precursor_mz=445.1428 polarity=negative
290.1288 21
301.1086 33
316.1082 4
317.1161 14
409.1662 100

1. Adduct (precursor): [M+Cl]-
2. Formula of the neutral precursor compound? C25H22N4O2
3. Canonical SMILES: COc1ccccc1C1C(C(=O)Nc2ccccc2)=C(C)Nc2nc3ccccc3n21
4. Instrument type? Orbitrap ID-X
5. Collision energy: NCE 20
